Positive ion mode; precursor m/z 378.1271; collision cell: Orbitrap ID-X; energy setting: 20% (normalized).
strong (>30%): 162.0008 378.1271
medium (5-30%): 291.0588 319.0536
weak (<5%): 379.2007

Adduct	[M+H]+
Neutral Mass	377.1198
Formula	C21H19N3O2S
Rdbe	14
Smiles	CC(C)NC(=O)Cn1cc(C(=O)c2cc3cccnc3s2)c2ccccc21
